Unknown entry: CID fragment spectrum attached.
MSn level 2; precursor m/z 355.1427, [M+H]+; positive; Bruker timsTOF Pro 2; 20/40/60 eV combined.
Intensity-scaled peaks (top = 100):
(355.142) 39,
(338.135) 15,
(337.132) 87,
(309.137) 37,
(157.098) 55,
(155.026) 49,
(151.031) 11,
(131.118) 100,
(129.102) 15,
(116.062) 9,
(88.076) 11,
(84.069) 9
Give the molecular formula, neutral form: C17H23ClN2O4
Structure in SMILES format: CC(CC(=O)N1CCN(CCO)CC1)(C(=O)O)c1ccc(Cl)cc1
